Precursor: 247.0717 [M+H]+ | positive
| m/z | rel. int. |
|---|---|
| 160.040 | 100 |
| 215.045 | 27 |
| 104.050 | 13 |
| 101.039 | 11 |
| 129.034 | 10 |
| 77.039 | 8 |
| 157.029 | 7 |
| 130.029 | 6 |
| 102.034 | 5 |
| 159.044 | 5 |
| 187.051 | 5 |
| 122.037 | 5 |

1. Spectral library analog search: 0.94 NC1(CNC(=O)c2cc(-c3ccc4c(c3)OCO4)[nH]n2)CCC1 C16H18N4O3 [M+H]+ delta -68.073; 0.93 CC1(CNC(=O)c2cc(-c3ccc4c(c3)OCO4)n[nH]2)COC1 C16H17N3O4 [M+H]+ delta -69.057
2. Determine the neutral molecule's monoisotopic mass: 246.0641
3. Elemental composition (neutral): C12H10N2O4
4. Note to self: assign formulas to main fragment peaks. 215.045 C11H7N2O3+, 187.051 C10H7N2O2+, 122.037 C7H6O2+, 77.039 C6H5+
5. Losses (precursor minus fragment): CH4O (methanol) to 215.045
6. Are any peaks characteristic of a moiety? 77.039 = phenyl
7. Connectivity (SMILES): COC(=O)c1cc(-c2ccc3c(c2)OCO3)[nH]n1
8. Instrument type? Bruker timsTOF Pro 2
9. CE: 40 eV
10. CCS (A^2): 155.4
